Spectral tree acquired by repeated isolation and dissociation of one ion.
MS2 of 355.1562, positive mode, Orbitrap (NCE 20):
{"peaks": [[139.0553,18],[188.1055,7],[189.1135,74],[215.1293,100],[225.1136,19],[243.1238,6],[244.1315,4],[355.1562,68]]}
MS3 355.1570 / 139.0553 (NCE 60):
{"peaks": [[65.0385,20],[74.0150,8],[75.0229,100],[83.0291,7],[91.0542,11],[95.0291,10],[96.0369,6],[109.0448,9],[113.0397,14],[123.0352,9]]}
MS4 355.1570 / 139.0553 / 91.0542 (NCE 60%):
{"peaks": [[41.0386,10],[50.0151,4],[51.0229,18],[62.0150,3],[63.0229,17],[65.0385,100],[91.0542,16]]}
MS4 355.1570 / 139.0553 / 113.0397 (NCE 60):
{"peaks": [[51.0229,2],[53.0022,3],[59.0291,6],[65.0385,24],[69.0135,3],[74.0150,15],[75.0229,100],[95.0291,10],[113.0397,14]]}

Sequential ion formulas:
C19H20FN4O2+, minus C11H12N4O gives C8H8FO+, minus CHFO gives C7H7+
C19H20FN4O2+, minus C11H12N4O gives C8H8FO+, minus C2H2 gives C6H6FO+
{"adduct": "[M+H]+", "formula": "C19H19FN4O2", "smiles": "c1ccc(NC(=O)C(C)Oc2ccccc2F)c(-c2n[nH]c(CC)n2)c1"}
